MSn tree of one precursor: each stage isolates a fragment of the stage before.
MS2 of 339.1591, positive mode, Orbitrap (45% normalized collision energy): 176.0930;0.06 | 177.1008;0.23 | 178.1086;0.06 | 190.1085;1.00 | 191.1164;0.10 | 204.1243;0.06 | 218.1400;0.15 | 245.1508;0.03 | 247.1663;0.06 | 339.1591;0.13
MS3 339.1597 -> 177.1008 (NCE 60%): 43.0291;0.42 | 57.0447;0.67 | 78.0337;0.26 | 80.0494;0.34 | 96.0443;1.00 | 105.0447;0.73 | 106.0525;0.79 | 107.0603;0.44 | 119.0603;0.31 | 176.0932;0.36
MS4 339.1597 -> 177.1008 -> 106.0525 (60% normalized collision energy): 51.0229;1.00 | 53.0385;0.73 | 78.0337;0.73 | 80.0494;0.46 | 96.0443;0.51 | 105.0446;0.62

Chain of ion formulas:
C14H23N6O2S+ -(C6H12NO2S)-> C8H11N5+
Question: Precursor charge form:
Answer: [M+H]+
Question: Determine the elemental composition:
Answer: C14H22N6O2S
Question: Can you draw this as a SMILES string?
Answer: N1(c2nnc(-c3cccn3C)n2C)CCN(S(=O)(=O)CC)CC1
